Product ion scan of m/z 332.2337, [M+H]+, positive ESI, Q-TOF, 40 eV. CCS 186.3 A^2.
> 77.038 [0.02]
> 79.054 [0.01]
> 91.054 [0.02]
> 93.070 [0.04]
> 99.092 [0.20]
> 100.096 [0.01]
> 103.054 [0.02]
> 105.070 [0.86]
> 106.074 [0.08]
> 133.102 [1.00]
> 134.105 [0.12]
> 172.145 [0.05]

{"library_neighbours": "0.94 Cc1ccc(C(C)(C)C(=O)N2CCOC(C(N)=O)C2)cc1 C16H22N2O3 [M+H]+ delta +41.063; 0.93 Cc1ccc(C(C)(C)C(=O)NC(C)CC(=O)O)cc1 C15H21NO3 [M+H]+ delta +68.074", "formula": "C19H29N3O2", "name": "N-ethyl-2-{4-[2-methyl-2-(2-methylphenyl)propanoyl]piperazin-1-yl}acetamide", "smiles": "CCNC(=O)CN1CCN(C(=O)C(C)(C)c2ccccc2C)CC1"}
